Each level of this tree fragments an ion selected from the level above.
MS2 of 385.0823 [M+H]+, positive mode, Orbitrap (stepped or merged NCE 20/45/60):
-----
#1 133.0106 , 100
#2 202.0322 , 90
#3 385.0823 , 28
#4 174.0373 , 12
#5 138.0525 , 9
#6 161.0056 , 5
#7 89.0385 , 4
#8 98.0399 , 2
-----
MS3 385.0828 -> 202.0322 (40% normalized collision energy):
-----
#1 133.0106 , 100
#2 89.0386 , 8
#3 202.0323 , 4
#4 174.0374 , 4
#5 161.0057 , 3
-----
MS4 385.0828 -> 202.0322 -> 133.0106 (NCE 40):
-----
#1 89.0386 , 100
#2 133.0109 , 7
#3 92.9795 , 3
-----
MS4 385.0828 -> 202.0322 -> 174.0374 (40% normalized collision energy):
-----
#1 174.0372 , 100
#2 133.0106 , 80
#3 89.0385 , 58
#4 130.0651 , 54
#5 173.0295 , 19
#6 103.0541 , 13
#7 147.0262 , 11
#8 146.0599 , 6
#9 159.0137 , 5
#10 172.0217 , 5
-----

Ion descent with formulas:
C17H16F3N2O3S+ -(C6H8F3NO2)-> C11H8NOS+ -(CO)-> C10H8NS+
1. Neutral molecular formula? C17H15F3N2O3S
2. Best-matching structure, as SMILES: c1(C)nc(-c2ccccc2)c(C(=O)N2CC(C(=O)O)C(C(F)(F)F)C2)s1
